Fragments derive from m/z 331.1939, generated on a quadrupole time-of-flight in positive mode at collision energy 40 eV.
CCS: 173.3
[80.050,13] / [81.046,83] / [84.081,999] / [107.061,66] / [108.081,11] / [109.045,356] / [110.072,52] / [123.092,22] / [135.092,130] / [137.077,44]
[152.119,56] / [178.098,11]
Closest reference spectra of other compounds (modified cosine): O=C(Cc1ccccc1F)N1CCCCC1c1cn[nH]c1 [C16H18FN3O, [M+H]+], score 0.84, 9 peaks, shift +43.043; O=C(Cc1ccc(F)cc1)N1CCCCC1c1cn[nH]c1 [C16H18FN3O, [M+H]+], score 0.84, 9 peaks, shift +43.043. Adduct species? [M+H]+. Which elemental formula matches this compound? C18H23FN4O. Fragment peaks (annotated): 137.077 C9H10F+; 110.072 C5H8N3+; 109.045 C7H6F+; 84.081 C5H10N+. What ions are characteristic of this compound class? 109.045 = fluorobenzyl; 84.081 = tetrahydropyridinium (piperidine type). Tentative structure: CC(Cc1ccccc1F)NC(=O)N1CCCCC1c1cn[nH]c1.
